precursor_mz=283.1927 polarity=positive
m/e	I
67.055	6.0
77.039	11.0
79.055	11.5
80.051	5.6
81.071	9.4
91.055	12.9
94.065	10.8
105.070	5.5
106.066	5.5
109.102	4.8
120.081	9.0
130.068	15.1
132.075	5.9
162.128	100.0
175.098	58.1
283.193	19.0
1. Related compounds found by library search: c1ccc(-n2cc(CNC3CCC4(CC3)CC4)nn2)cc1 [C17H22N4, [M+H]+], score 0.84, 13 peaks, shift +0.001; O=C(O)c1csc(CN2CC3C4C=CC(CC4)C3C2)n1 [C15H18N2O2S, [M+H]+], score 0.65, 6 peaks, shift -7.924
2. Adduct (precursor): [M+H]+
3. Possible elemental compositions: C14H23FN4O (-0.6 ppm), C17H22N4 (+3.5 ppm), C11H24F2N4O2 (-4.6 ppm), C14H26N4S (-8.5 ppm); 12 CHNOPSFCl formulas within 10 ppm
4. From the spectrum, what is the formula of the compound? C17H22N4
5. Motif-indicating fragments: 77.039 = phenyl
6. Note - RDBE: 9
7. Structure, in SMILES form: c1ccc(-n2cc(CNC3CC4(CCCC4)C3)nn2)cc1
8. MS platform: Bruker timsTOF Pro 2
9. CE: stepped 20/40/60 eV
10. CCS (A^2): 176.2
